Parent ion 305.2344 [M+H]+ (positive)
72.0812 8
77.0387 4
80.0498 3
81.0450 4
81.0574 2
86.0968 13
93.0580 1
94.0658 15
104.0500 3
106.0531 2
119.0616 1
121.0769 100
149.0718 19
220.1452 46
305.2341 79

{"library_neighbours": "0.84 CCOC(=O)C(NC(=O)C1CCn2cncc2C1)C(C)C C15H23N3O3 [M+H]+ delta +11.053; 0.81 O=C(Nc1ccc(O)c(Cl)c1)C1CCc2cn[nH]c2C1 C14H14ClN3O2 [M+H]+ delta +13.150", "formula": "C17H28N4O", "neutral_losses": "C5H11N (piperidine) to 220.1452", "groups": "amide, tertiary amine, piperidine, pyrazole", "smiles": "CC(C)(CNC(=O)C1CCc2cn[nH]c2C1)N1CCCCC1", "instrument": "Bruker timsTOF Pro 2", "collision_energy": "stepped 20/40/60 eV", "ccs": "173.9"}
